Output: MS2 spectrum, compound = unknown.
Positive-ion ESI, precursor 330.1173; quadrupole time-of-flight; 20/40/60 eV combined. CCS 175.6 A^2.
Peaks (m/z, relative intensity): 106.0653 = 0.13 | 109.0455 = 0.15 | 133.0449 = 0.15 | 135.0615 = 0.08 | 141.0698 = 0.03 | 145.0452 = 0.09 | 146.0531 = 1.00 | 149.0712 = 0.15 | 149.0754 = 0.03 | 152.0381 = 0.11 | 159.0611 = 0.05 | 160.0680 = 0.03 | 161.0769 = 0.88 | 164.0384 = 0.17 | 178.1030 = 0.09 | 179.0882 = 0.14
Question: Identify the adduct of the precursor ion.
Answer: [M+H]+
Question: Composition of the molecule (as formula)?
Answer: C15H20FNO4S
Question: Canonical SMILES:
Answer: C1COC(c2ccc(F)cc2)C1CNC(=O)CS(=O)(=O)CC
